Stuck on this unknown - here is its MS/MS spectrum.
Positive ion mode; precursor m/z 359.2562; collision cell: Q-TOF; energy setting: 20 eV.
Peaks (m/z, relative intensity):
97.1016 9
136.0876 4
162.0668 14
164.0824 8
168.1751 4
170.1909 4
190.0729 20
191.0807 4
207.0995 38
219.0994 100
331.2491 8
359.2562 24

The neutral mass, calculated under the [M+H]+ assumption, is 359.2562 - 1.0073 = 358.2489 Da.
We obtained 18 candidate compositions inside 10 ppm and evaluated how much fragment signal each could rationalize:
C11H32ClFN10 +1.5 ppm, 62%
C21H33F3O +1.6 ppm, 69%
C19H30N6O +2.3 ppm, 96%
The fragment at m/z 190.0729 argues against C21H33F3O, since only C19H30N6O gives a fit, namely C8H8N5O+.
Record: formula C19H30N6O; mass accuracy +2.3 ppm; RDBE 8; chosen by fragment support.
How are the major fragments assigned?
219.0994 C9H11N6O+, loss of C10H20
207.0995 C8H11N6O+, loss of C11H20
190.0729 C8H8N5O+, loss of C11H23N
170.1909 C11H24N+, loss of C8H7N5O
164.0824 C8H10N3O+, loss of C11H21N3
162.0668 C8H8N3O+, loss of C11H23N3
97.1016 C7H13+, loss of C12H18N6O
Fragments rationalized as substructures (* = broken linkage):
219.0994 *CN(*)C(=O)c1nnn(-c2cnn(C)c2)c1C
207.0995 *N(*)C(=O)c1nnn(-c2cnn(C)c2)c1C
190.0729 *C(=O)c1nnn(-c2cnn(C)c2)c1C
170.1909 *N1CCC(CC(C)(C)C)C1(C)C
We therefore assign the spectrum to Cc1c(C(=O)N2CCC(CC(C)(C)C)C2(C)C)nnn1-c1cnn(C)c1, a compound of formula C19H30N6O.
Stereochemistry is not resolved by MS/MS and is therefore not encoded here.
